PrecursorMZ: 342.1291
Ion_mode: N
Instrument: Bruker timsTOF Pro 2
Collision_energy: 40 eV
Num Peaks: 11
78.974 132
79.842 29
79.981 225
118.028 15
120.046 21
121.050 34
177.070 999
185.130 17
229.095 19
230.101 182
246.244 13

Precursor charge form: [M-H]-. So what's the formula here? C15H22FN3O3S. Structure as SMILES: C(CNC(=O)N1CCC(CS(N)(=O)=O)CC1)c1cccc(F)c1. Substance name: N-[2-(3-fluorophenyl)ethyl]-4-(sulfamoylmethyl)piperidine-1-carboxamide.
